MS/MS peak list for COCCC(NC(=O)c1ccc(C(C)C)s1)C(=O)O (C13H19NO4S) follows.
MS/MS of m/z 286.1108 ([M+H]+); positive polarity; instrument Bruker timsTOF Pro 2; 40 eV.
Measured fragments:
+++ [> 30 %]: m/z 153.0375 [C8H9OS+]
++ [5–30 %]: m/z 91.0551, 92.0643, 125.0421 [C7H9S+], 138.0139 [C7H6OS+]
+ [≤ 5 %]: m/z 97.0125, 110.0181 [C6H6S+], 110.0220
Collision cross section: 166.0
